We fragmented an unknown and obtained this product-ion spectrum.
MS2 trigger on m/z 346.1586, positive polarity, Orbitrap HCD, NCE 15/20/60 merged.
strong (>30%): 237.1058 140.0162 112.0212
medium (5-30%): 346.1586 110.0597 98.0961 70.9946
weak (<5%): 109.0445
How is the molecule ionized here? [M+H]+
Uncharged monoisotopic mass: 345.1511
Formula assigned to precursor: C18H24N3O2S+
Q: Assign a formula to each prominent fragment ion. 237.1058 C12H17N2OS+; 140.0162 C6H6NOS+; 112.0212 C5H6NS+; 110.0597 C6H8NO+; 98.0961 C6H12N+
The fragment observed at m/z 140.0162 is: C6H6NOS+
Name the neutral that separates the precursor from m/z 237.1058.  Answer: C6H7NO
Formula: C18H23N3O2S
Rings/DBs: 9
What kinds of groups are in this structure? amide; pyridine; piperidine; thiazole
Propose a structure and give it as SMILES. Cc1nc(C)c(C(=O)N2CCC(COc3ncccc3C)CC2)s1
